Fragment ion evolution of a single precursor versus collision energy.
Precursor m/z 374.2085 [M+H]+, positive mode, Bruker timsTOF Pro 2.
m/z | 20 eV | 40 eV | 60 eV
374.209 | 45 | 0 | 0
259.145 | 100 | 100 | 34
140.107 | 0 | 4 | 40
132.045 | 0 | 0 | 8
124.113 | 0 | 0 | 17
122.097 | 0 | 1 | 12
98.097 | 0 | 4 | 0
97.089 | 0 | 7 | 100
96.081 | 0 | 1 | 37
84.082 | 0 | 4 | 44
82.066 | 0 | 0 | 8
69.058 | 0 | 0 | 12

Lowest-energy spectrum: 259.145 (C15H19N2O2+) on top. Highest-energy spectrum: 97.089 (C6H11N+) on top.
Provide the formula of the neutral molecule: C20H27N3O4
Proposed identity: 4-{2-hydroxy-3-[2-(morpholine-4-carbonyl)piperidin-1-yl]propoxy}benzonitrile
Give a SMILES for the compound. N#Cc1ccc(OCC(O)CN2CCCCC2C(=O)N2CCOCC2)cc1
